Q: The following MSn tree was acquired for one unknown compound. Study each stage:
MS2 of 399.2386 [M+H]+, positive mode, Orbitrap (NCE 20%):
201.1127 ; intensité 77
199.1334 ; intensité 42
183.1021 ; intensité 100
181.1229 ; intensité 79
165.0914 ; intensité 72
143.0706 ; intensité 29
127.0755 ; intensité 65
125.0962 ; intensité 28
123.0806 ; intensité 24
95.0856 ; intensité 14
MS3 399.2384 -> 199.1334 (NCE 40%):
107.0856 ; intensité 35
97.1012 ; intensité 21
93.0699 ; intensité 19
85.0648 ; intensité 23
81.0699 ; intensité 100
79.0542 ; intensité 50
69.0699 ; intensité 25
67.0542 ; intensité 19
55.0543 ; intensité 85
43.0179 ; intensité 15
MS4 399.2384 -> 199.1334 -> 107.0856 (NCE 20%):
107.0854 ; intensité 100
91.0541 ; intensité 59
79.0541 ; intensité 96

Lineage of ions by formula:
C21H35O7+ -(C10H16O4)-> C11H19O3+ -(C3H8O3)-> C8H11+
1. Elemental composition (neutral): C21H34O7
2. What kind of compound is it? Carboxylic acids and derivatives / Dicarboxylic acids and derivatives
3. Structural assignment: CCC(CC1CCC(C(C)C(=O)O)O1)OC(=O)C(C)C1CCC(CC(C)=O)O1
